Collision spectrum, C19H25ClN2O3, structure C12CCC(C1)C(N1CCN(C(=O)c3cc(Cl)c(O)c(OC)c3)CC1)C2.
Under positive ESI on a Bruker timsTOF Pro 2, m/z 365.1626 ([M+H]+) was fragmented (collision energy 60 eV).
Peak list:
# dominant
157.006	185.001
# intermediate
85.992	94.042	95.086	113.987	129.011	141.982
Ion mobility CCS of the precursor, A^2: 194.0
